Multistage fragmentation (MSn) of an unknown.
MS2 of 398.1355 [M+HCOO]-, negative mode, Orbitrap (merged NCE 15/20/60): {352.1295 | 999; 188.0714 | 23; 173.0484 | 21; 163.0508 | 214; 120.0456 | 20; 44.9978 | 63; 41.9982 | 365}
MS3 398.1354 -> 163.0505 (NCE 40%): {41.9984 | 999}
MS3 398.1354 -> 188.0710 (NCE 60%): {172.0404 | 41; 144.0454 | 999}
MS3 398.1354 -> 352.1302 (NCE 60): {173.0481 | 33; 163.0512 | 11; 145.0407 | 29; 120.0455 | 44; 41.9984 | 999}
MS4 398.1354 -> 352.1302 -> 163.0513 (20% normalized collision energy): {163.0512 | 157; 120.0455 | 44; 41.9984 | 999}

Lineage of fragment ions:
C20H20N3O6- -(C12H13NO4)-> C8H7N2O2-
C20H20N3O6- -(C9H10N2O4)-> C11H10NO2-
C20H20N3O6- -(CH2O2)-> C19H18N3O4- -(C11H11NO2)-> C8H7N2O2-
- Determine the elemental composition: C19H19N3O4
- Structure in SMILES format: COc1cccc(N2CC(NC(=O)c3cccc(C(N)=O)c3)CC2=O)c1
